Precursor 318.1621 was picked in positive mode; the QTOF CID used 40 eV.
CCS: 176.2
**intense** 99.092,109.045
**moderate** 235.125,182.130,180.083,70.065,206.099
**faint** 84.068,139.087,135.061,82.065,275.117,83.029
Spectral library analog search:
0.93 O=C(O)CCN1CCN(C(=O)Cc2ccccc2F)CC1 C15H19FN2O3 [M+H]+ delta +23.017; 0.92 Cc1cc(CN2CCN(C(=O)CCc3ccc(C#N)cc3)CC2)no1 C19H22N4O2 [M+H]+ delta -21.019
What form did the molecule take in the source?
[M+H]+
Candidate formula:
C17H20FN3O2
Which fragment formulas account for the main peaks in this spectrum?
235.125 C13H16FN2O+, 180.083 C10H11FNO+, 109.045 C7H6F+, 99.092 C5H11N2+, 70.065 C4H8N+
Which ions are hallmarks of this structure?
109.045 = fluorobenzyl
Write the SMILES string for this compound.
Cc1cc(CN2CCN(C(=O)Cc3ccc(F)cc3)CC2)no1
